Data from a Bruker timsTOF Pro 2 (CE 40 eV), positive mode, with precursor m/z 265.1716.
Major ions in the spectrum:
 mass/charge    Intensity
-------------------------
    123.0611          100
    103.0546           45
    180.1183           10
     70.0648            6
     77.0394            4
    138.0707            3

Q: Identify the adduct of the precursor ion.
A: [M+H]+
Q: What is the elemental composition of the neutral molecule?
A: C15H21FN2O
Q: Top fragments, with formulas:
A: 180.1183 C11H15FN+; 123.0611 C8H8F+; 103.0546 C8H7+; 70.0648 C4H8N+
Q: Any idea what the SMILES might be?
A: CCC(N)C(=O)N(CCc1cccc(F)c1)C1CC1
